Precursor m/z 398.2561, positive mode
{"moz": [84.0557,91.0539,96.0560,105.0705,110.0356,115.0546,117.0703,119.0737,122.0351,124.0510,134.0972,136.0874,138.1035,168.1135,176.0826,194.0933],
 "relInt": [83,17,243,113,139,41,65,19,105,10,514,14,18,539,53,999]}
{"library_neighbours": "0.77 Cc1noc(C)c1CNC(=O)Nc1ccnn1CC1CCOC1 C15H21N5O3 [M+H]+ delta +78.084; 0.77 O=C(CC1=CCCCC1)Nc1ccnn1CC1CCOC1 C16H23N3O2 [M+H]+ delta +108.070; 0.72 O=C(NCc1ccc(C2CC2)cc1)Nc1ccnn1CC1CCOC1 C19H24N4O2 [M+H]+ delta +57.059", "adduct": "[M+H]+", "formula": "C22H31N5O2", "precursor_ion": "C22H32N5O2+", "smiles": "CC(C)(CNC(=O)Nc1ccnn1CC1CCOC1)N1CCc2ccccc2C1", "instrument": "Bruker timsTOF Pro 2", "collision_energy": "60 eV", "ccs": "192.8"}
